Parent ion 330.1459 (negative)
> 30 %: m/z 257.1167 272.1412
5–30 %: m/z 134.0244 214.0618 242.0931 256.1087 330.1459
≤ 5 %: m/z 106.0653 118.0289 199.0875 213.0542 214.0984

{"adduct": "[M-H]-", "neutral_mass": "331.1532", "formula": "C17H21N3O4", "groups": "carboxylic acid, amide, benzene ring, pyrazole", "smiles": "Cc1nn(C(C)C)cc1C(=O)N(C)c1ccc(OCC(=O)O)cc1", "instrument": "Bruker timsTOF Pro 2", "collision_energy": "20/40/60 eV combined", "ccs": "179.6"}
